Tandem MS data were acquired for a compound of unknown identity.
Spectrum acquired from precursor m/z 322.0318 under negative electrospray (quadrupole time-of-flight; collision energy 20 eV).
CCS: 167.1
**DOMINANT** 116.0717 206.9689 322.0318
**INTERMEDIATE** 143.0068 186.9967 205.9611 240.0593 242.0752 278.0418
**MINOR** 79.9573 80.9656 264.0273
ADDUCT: [M-H]-
PRECURSOR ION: C12H14ClFNO4S-
FORMULA: C12H15ClFNO4S
GROUPS: carboxylic acid, sulfonamide, benzene ring, aryl fluoride, aryl chloride
SMILES: CCCN(CC(=O)O)S(=O)(=O)Cc1ccc(F)c(Cl)c1
